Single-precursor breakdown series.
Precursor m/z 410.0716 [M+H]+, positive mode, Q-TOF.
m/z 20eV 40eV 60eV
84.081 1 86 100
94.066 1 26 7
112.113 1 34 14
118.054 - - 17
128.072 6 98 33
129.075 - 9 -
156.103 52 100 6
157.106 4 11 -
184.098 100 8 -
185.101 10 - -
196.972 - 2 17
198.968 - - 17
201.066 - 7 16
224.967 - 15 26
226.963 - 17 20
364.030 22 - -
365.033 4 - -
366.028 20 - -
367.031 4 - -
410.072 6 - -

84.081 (C5H10N+) becomes the base peak at high energy, while 184.098 (C9H14NO3+) holds that role at low energy.
FRAGMENTS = 364.030 C15H15BrN3O3+; 224.967 C8H6BrN2O+; 201.066 C11H9N2O2+; 196.972 C7H6BrN2+; 184.098 C9H14NO3+; 156.103 C8H14NO2+; 128.072 C6H10NO2+; 118.054 C7H6N2+
FORMULA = C17H20BrN3O4
SMILES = CCOC(=O)N1CCCC(C(=O)N2CC(=O)Nc3cc(Br)ccc32)C1
NAME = ethyl 3-(6-bromo-3-oxo-1,2,3,4-tetrahydroquinoxaline-1-carbonyl)piperidine-1-carboxylate
